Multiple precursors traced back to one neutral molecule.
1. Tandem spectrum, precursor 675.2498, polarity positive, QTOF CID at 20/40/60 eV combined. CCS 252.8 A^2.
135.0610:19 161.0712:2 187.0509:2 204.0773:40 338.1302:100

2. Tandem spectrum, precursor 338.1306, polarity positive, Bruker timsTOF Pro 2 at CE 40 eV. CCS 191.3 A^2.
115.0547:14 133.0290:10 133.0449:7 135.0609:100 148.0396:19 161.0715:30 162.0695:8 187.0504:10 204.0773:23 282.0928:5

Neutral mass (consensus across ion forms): 337.1213 from 675.2498 as [2M+H]+, 337.1233 from 338.1306 as [M+H]+
formula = C19H16FN3O2
fragments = from the [2M+H]+ precursor, 338.1302 C19H17FN3O2+, 204.0773 C10H10N3O2+, 135.0610 C9H8F+
smiles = c1cc(F)cc2c1CCC2NC(=O)c1cccc(-c2nnc(C)o2)c1
